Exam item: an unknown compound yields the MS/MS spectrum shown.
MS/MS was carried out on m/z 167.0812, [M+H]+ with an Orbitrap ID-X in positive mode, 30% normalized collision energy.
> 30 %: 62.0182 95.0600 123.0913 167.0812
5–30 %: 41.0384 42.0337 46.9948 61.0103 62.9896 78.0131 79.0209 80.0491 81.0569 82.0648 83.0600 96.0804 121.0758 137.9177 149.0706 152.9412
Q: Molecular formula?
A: C8H10N2O2
Q: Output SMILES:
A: Cn1ncc(C(=O)O)c1C1CC1
